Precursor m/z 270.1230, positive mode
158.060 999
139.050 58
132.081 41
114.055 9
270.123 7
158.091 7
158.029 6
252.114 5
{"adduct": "[M+H]+", "formula": "C15H15N3O2", "smiles": "Cc1ccc2[nH]c(C(=O)NCc3cc(C)on3)cc2c1", "instrument": "Orbitrap ID-X", "collision_energy": "20% (normalized)"}
